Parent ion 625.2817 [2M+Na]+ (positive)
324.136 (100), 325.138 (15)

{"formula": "C13H23N3O3S", "instrument": "Bruker timsTOF Pro 2", "collision_energy": "40 eV", "ccs": "245.6"}
